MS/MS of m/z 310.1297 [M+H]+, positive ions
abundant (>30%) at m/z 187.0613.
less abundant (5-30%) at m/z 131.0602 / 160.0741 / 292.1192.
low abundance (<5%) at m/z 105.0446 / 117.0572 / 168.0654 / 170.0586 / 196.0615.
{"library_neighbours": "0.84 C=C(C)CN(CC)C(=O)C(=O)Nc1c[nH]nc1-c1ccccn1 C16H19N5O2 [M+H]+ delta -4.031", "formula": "C16H15N5O2", "rdbe": "12", "smiles": "O=C(Nc1cn[nH]c1-c1ccccn1)c1noc2c1CCCC2", "instrument": "Orbitrap ID-X", "collision_energy": "45% (normalized)"}
